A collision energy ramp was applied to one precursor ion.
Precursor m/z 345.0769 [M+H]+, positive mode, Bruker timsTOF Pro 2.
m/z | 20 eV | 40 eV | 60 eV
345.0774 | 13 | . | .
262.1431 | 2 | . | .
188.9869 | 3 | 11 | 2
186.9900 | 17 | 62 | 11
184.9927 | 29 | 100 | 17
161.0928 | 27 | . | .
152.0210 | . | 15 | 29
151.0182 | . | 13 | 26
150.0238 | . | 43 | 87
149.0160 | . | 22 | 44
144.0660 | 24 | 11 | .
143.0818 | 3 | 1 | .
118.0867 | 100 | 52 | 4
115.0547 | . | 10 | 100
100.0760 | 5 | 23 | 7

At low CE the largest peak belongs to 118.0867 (C5H12NO2+); by high CE, 115.0547 (C9H7+) is largest.
formula	C15H18Cl2N2O3
smiles	O=C(NC1CCc2c1ccc(Cl)c2Cl)N1CCOC(CO)C1
